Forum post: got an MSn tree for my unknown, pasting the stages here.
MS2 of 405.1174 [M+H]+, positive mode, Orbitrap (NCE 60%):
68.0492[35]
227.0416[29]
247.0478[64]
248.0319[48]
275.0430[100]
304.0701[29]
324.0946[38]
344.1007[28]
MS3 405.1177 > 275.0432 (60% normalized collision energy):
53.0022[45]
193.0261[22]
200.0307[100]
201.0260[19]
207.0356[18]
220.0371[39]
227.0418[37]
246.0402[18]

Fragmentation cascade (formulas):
C19H16F3N4O3+ -(C5H10N2O2)-> C14H6F3N2O+
Provide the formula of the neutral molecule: C19H15F3N4O3
Give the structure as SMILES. OC(=O)c1cn(-c2ccc(F)cc2F)c2nc(N3CCC(N)C3)c(F)cc2c1=O
Compound: Tosufloxacin
